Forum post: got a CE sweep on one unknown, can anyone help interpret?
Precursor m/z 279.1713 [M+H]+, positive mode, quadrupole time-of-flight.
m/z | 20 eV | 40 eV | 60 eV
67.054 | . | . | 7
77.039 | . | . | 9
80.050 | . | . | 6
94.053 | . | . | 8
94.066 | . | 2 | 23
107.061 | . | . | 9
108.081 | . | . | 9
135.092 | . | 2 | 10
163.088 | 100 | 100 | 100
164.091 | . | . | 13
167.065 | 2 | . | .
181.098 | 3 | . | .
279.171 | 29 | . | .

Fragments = 163.088 C9H11N2O+
Formula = C15H22N2O3
Smiles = Cc1nc(C(=O)OCC2CCCCO2)c2n1CCCC2
